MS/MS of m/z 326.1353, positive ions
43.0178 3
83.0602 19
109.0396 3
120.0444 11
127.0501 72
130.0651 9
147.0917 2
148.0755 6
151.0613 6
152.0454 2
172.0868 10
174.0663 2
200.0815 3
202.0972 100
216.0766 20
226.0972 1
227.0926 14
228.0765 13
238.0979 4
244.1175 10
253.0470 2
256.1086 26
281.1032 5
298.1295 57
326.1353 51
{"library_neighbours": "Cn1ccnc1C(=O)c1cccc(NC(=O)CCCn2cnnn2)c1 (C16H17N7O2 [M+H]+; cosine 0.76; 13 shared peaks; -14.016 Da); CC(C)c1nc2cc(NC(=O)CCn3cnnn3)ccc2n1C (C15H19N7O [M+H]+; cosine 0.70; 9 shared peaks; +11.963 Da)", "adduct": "[M+H]+", "neutral_mass": "325.1287", "formula": "C15H15N7O2", "smiles": "Cn1ccnc1C(=O)c1ccc(NC(=O)CCn2cnnn2)cc1", "instrument": "Orbitrap ID-X", "collision_energy": "20% (normalized)"}
